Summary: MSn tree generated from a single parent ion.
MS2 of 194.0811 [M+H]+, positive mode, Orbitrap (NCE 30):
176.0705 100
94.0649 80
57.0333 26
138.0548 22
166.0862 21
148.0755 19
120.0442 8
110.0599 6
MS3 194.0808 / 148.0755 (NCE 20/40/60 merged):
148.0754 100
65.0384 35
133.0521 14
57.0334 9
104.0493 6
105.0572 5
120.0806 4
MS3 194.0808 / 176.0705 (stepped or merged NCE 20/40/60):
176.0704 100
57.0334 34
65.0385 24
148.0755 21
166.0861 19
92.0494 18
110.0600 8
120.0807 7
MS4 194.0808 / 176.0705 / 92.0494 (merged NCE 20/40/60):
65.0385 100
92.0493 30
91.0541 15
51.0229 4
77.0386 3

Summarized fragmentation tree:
C10H12NO3+, minus CH2O2 gives C9H10NO+
C10H12NO3+, minus H2O gives C10H10NO2+, minus C4H4O2 gives C6H6N+
Q: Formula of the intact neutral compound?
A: C10H11NO3
Q: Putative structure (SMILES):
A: N(C(=O)CC)c1cccc(C(=O)O)c1
